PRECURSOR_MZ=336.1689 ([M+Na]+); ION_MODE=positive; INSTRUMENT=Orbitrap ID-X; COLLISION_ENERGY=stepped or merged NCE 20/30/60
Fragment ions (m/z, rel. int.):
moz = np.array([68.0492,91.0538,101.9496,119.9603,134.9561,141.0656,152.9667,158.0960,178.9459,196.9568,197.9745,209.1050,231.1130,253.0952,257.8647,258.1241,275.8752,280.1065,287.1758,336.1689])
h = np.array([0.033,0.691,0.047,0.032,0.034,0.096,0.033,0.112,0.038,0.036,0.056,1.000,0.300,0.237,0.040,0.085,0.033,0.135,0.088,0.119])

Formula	C18H23N3O2
Smiles	CC(C)(C)OC(=O)N1CC2CC1C(C#N)N2Cc1ccccc1
